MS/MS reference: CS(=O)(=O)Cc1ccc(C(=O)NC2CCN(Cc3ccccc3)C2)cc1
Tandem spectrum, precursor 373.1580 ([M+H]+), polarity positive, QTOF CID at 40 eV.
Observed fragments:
large (> 30 %):
294.173, 118.042, 91.055
medium (5–30 %):
197.027, 160.113
small (≤ 5 %):
373.158, 203.117, 202.110, 175.123, 159.104, 158.097, 135.069, 90.047, 68.050
Collision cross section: 198.2
